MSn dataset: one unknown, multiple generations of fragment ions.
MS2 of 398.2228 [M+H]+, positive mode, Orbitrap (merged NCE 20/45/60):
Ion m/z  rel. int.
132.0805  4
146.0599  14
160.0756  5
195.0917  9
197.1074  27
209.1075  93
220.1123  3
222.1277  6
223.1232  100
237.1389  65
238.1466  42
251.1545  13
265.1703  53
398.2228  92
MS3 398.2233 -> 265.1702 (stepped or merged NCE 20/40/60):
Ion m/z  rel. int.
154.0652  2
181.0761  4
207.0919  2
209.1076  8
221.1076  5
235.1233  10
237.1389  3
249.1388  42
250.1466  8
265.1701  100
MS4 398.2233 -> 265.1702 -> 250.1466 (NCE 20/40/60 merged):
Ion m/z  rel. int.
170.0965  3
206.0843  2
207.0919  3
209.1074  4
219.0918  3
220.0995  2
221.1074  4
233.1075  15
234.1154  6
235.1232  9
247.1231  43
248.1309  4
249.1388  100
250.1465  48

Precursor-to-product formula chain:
C26H28N3O+ -(C8H7NO)-> C18H21N2+ -(CH3)-> C17H18N2+
Formula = C26H27N3O
Smiles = CC1(C)CCN(CCOc2ccc3[nH]ccc3c2)c2ccc(-c3cccnc3)cc21
Name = STAT5-IN-2
